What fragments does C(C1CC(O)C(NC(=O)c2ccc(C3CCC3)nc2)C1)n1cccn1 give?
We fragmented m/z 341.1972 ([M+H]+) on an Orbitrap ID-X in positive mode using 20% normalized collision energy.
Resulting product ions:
<mz>341.1969 323.1866 149.0593 147.0913 69.0443 160.0754 176.1179 188.1064</mz>
<intensity>1.00 0.93 0.38 0.32 0.23 0.21 0.16 0.12</intensity>
